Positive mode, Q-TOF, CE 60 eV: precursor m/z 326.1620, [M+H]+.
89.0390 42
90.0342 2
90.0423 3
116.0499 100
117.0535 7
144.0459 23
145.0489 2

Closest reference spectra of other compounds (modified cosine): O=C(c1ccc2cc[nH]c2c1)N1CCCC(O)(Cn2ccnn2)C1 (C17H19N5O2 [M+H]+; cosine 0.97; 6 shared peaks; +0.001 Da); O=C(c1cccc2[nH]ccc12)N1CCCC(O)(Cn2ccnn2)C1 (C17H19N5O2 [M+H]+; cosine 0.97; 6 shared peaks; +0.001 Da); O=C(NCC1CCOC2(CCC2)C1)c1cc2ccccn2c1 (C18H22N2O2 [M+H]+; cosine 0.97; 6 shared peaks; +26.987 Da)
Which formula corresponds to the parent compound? C17H19N5O2
State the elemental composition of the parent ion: C17H20N5O2+
Detected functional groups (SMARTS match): amide, nitrile, benzene ring, morpholine
Predicted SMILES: CCn1cnnc1C1CN(C(=O)c2ccc(C#N)cc2C)CCO1
